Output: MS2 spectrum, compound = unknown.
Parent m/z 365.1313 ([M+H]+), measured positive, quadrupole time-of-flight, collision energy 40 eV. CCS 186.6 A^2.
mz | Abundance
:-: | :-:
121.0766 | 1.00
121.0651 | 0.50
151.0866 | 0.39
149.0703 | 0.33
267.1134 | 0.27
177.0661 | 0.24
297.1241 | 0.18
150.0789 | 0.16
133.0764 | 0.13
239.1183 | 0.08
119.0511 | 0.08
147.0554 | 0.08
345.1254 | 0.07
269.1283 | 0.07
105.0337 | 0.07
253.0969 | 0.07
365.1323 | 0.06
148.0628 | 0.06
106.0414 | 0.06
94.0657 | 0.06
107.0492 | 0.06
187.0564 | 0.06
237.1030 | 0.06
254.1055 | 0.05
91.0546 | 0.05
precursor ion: C18H19F2N2O4+
diagnostic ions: 121.0651 = methoxybenzyl
formula: C18H18F2N2O4
groups: amide; methoxy; benzene ring; pyridine
smiles: COc1ccc(CC(=O)Nc2cnc3c(c2)COCC3)cc1OC(F)F
